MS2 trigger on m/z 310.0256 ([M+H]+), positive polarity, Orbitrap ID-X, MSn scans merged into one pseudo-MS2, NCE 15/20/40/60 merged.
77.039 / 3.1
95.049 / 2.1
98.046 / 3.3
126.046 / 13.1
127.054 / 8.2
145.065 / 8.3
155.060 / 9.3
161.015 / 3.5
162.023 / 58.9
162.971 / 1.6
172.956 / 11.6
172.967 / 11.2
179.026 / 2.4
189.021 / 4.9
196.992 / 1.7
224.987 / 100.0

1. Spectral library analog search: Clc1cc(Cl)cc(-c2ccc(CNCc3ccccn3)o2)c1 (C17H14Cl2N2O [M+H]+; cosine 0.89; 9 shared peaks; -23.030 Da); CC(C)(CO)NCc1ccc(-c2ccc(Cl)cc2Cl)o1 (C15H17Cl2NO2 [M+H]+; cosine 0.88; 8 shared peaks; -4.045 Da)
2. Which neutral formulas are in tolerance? C12H9Cl2N5O (-0.3 ppm), C8H14Cl2FNO6 (+0.3 ppm), C9H10Cl2FN5O2 (-4.0 ppm), C10H13ClNO6P (+4.6 ppm); 37 CHNOPSFCl formulas within 5 ppm
3. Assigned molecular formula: C12H9Cl2N5O
4. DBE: 10
5. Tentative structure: Clc1ccc(Cl)c(-c2ccc(CNc3nn[nH]n3)o2)c1
